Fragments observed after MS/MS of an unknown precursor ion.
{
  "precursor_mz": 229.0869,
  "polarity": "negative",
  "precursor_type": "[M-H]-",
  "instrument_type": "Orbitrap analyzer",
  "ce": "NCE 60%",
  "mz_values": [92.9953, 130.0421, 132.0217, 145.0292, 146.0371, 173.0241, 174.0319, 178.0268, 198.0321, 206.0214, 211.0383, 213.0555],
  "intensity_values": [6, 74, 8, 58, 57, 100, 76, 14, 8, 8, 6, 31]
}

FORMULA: C14H14O3
CLASS: Coumarins and derivatives / Hydroxycoumarins
NAME: Demethylsuberosin
SMILES: CC(C)=CCc1cc2ccc(=O)oc2cc1O
